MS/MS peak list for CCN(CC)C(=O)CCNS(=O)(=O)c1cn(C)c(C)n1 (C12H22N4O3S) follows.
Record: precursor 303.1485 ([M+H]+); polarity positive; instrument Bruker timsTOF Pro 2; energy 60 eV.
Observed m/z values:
Strong (>30%): m/z 95.0608 [C5H7N2+]	159.0232 [C5H7N2O2S+]
Medium (5-30%): m/z 74.0060	74.0970 [C4H12N+]	97.0765 [C5H9N2+]	100.0766 [C5H10NO+]	111.0562 [C5H7N2O+]	115.0327 [C4H7N2S+]	128.1073 [C7H14NO+]
Weak (<5%): m/z 72.0450 [C3H6NO+]	72.0812 [C4H10N+]	80.0378 [C4H4N2+]	100.1127 [C6H14N+]	101.0181 [C3H5N2S+]	176.0489 [C5H10N3O2S+]	177.0328 [C5H9N2O3S+]
Collision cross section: 166.2
